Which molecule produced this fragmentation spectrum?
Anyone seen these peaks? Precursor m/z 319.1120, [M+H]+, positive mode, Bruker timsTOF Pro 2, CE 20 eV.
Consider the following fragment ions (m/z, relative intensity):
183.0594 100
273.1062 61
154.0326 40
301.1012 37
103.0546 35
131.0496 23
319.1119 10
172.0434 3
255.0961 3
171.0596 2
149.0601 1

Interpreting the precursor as [M+H]+ gives M = 319.1120 - 1.0073, i.e. 318.1047 Da.
Exam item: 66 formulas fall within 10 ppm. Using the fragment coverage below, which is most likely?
C9H18N8OS2 +0.7 ppm, 79%
C16H18N2O3S +2.9 ppm, 100%
C11H19ClN6OS +5.6 ppm, 79%
m/z 273.1062 cannot arise from C9H18N8OS2, but from C16H18N2O3S it is readily C15H17N2OS+.
Looks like C16H18N2O3S is the answer: fragments fit, +2.9 ppm, RDBE 9.
Reading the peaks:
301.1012 C16H17N2O2S+, loss of water (H2O)
273.1062 C15H17N2OS+, loss of formic acid (or H2O + CO) (CH2O2)
183.0594 C8H11N2OS+, loss of C8H8O2
154.0326 C7H8NOS+, loss of C9H11NO2
131.0496 C9H7O+, loss of C7H12N2O2S
103.0546 C8H7+, loss of C8H12N2O3S
Annotated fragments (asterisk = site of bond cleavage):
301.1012 *C(=O)C(CNC(=O)c1csc(C(C)C)n1)c1ccccc1
273.1062 *C(CNC(=O)c1csc(C(C)C)n1)c1ccccc1
183.0594 *CNC(=O)c1csc(C(C)C)n1
154.0326 *C(=O)c1csc(C(C)C)n1
Note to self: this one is CC(C)c1nc(C(=O)NCC(C(=O)O)c2ccccc2)cs1, C16H18N2O3S.
